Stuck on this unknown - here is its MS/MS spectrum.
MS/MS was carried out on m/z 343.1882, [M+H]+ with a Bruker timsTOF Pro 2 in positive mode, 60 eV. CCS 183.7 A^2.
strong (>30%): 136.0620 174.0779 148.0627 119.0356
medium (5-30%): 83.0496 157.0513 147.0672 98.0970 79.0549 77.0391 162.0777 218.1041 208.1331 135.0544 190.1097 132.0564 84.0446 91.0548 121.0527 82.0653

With [M+H]+ as the ion type, we get M = 343.1882 - 1.0073 = 342.1809.
Accurate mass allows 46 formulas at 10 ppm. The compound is C17H22N6O2 (+1.5 ppm, 10 rings plus double bonds).
Annotated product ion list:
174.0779 C8H8N5+, loss of C9H15NO2
157.0513 C8H5N4+, loss of C9H18N2O2
148.0627 C6H6N5+, loss of C11H17NO2
147.0672 C7H7N4+, loss of C10H16N2O2
136.0620 C5H6N5+, loss of C12H17NO2; protonated adenine
119.0356 C5H3N4+, loss of C12H20N2O2
98.0970 C6H12N+, loss of C11H11N5O2
83.0496 C5H7O+, loss of C12H16N6O
79.0549 C6H7+, loss of C11H16N6O2
Substructures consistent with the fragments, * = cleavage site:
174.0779 *CC(*)Cn1cnc2c(N)ncnc21
148.0627 *Cn1cnc2c(N)ncnc21
136.0620 *n1cnc2c(N)ncnc21
119.0356 *c1ncnc2c1ncn2*
So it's Nc1ncnc2c1ncn2CC1CCC(C(=O)N(C2CC2)C2CC2)O1, which fits C17H22N6O2.
